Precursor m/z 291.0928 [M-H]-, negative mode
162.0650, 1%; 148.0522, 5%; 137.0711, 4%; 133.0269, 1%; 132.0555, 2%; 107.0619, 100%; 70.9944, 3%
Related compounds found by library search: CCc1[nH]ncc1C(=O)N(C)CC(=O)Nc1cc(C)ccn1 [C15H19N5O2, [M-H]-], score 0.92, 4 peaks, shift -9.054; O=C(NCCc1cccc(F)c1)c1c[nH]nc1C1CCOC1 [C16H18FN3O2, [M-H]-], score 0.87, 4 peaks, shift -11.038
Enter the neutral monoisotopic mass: 292.0994
Which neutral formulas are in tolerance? C21H12N2 (+0.1 ppm), C13H16N4O2S (+2.3 ppm), C18H13FN2O (-3.8 ppm); 39 CHNOPSFCl formulas within 10 ppm
Identify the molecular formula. C13H16N4O2S
Precursor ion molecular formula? C13H15N4O2S-
Main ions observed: 148.0522 C7H6N3O-; 137.0711 C7H9N2O-; 107.0619 C6H7N2-
2D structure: Cc1ncsc1CNC(=O)c1c[nH]nc1C1CCOC1
MS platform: Bruker timsTOF Pro 2
Which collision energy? 60 eV
CCS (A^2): 173.2
